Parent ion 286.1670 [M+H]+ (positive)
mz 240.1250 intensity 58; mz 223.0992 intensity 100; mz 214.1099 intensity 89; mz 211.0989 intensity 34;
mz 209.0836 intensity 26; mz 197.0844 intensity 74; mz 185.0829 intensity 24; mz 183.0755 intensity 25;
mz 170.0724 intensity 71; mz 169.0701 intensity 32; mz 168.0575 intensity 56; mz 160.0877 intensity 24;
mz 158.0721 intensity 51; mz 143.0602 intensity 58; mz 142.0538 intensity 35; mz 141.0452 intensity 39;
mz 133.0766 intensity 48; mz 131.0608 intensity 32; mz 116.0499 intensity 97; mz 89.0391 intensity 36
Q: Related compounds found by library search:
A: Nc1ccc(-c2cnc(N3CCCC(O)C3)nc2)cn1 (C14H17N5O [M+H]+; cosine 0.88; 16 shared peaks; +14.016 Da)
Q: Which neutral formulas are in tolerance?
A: C15H19N5O (+2.7 ppm), C13H24N3O2P (-3.1 ppm), C10H25FN3O3P (-7.1 ppm); 14 CHNOPSFCl formulas within 10 ppm
Q: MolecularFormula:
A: C15H19N5O
Q: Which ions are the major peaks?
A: 223.0992 C13H11N4+; 214.1099 C11H12N5+; 197.0844 C11H9N4+; 170.0724 C10H8N3+; 143.0602 C9H7N2+
Q: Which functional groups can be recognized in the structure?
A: alcohol, pyridine, piperidine, pyrimidine
Q: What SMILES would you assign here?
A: OC1CCCN(c2ncc(-c3cnc(N)cc3C)cn2)C1
Q: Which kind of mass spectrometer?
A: Bruker timsTOF Pro 2
Q: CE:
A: 60 eV
Q: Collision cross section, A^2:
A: 177.7
